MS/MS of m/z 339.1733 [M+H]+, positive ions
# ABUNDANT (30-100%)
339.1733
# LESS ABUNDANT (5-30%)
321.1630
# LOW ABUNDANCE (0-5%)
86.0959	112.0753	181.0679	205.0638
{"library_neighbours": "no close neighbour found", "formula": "C17H26N2O3S", "precursor_ion": "C17H27N2O3S+", "fragments": "321.1630 C17H25N2O2S+", "smiles": "CC(C)(C)c1ccc(S(=O)(=O)NCC(=O)N2CCCCC2)cc1", "instrument": "Orbitrap ID-X", "collision_energy": "15% (normalized)"}
